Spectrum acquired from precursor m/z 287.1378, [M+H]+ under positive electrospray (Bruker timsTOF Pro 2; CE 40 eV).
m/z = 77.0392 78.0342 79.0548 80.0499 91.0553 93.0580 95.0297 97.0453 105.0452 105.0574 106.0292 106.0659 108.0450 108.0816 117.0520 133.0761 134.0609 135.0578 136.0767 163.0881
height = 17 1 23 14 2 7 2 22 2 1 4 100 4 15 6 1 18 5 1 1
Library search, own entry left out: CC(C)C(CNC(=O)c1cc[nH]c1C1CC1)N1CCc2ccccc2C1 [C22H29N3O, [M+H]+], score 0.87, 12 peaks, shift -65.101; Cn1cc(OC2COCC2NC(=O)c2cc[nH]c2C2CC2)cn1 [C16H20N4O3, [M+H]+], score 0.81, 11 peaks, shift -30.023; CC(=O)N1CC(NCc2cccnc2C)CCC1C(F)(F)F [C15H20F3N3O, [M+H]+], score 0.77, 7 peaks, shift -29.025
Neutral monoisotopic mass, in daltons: 286.1293
Best-fit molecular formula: C14H17F3N2O
What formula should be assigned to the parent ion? C14H18F3N2O+
Exercise: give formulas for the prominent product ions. 134.0609 C8H8NO+, 97.0453 C6H6F+, 80.0499 C5H6N+
Translate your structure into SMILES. O=C(NCC1(C(F)(F)F)CCC1)c1[nH]ccc1C1CC1
